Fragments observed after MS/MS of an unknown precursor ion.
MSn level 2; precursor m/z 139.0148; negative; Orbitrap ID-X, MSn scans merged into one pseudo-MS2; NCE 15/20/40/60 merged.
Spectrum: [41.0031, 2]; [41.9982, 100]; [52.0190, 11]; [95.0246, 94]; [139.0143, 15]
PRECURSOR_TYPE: [M-H]-
Neutral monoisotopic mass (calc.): 140.0222
What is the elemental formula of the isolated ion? C5H3N2O3-
Exercise: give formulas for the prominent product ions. 95.0246 C4H3N2O-, 41.9982 CNO-
Write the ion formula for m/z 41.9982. CNO-
Neutral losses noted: CO2 (carbon dioxide) to 95.0246
Are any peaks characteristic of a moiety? 41.9982 = cyanate
MolecularFormula: C5H4N2O3
Ring/double-bond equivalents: 5
Can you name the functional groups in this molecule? carboxylic acid
Propose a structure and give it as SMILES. O=C(O)c1cn[nH]c(=O)c1
